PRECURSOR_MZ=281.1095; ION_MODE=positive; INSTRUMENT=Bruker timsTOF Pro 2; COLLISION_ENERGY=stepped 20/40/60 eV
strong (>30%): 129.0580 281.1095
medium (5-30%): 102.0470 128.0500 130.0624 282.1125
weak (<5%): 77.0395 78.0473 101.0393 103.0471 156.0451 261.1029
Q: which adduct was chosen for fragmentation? [M+H]+. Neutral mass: 280.1012. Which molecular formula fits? C17H13FN2O. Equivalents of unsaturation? 12. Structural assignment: Cc1ccc(F)c(NC(=O)c2ccc3ncccc3c2)c1.
